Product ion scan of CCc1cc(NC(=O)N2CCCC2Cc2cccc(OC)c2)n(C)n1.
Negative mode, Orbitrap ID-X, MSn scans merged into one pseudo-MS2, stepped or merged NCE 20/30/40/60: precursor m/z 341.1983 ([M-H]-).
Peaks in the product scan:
341.1986	73
124.0878	924
122.0724	136
109.0645	999
107.0490	22
95.0614	28
94.0411	160
65.0145	41
40.0191	51
